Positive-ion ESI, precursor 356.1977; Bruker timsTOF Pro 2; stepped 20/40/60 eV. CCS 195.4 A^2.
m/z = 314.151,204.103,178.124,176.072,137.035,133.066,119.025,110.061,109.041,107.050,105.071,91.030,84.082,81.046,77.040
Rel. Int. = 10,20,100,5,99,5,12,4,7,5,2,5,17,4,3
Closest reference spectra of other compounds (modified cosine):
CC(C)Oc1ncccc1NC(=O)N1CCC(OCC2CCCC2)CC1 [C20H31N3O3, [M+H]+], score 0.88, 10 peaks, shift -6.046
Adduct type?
[M+H]+
Composition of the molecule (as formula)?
C20H25N3O3
Compound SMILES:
CC(C)Oc1ncccc1NC(=O)N1CCC(Oc2ccccc2)CC1
